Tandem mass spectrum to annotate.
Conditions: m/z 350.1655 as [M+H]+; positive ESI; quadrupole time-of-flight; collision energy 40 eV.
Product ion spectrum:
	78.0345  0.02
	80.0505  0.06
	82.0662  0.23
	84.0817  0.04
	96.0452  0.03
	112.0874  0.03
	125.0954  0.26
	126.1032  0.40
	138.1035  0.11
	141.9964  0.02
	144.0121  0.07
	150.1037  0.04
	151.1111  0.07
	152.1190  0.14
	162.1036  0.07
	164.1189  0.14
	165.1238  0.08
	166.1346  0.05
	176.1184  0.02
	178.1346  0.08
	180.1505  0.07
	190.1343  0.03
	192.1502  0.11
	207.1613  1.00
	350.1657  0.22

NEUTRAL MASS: 349.1572
PRECURSOR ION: C16H24N5O2S+
FORMULA: C16H23N5O2S
RDBE: 8
SMILES: CC(C)c1nc(CC2CCN(S(=O)(=O)c3cccnc3)CC2)n[nH]1
